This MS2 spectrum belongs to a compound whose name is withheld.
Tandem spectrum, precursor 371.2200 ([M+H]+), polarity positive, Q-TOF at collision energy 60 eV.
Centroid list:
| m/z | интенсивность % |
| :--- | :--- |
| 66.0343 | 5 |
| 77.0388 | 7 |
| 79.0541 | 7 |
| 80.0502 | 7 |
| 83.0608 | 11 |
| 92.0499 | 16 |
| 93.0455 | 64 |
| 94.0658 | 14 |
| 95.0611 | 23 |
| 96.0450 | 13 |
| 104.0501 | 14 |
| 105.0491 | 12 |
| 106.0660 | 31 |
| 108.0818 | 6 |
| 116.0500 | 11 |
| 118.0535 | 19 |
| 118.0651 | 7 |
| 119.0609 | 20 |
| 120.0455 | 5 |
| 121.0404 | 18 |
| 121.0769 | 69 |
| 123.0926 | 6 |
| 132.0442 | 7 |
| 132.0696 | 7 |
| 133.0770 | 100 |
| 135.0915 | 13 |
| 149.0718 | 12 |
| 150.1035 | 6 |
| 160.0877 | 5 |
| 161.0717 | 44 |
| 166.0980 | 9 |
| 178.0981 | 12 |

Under [M+H]+, neutral M equals 371.2200 - 1.0073 = 370.2127 Da.
Of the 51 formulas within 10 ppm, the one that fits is C19H26N6O2 (+2.7 ppm, RDBE 10).
Diagnostic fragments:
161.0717 C9H9N2O+, loss of C10H18N4O
133.0770 C8H9N2+, loss of C11H18N4O2
121.0769 C7H9N2+, loss of C12H18N4O2
121.0404 C6H5N2O+, loss of C13H22N4O
119.0609 C7H7N2+, loss of C12H20N4O2
118.0535 C7H6N2+, loss of C12H21N4O2
106.0660 C7H8N+, loss of C12H19N5O2
95.0611 C5H7N2+, loss of C14H20N4O2
93.0455 C5H5N2+, loss of C14H22N4O2
For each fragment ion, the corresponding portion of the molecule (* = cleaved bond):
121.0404 *C(=O)c1cnc(C)cn1
95.0611 *c1cnc(C)cn1
93.0455 *c1cnc(C)cn1
Compound: Cc1cnc(C(=O)NCC2CC(=O)N(C(C)(C)C)C2c2cnn(C)c2)cn1; Formula: C19H26N6O2
